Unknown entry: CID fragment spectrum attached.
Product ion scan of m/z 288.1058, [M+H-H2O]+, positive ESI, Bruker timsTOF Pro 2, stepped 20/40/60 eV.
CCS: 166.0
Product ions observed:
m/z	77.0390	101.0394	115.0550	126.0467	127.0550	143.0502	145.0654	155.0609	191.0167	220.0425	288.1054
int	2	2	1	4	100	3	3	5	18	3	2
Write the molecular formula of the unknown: C16H19NO3S. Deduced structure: O=S(=O)(NCC1CCCC1O)c1cccc2ccccc12. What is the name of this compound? N-[(2-hydroxycyclopentyl)methyl]naphthalene-1-sulfonamide.
